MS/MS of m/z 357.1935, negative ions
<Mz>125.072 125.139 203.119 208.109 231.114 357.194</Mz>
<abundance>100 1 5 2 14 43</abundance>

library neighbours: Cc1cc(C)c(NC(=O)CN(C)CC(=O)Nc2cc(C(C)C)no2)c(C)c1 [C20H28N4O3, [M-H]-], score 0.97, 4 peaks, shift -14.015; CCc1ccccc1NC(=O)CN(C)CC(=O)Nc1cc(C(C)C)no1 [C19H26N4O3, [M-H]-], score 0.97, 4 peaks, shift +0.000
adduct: [M-H]-
formula: C19H26N4O3
precursor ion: C19H25N4O3-
smiles: CC(C)c1cc(NC(=O)CN(C)CC(=O)Nc2cccc(C)c2C)on1
instrument: Bruker timsTOF Pro 2
collision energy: 20 eV
ccs: 194.4
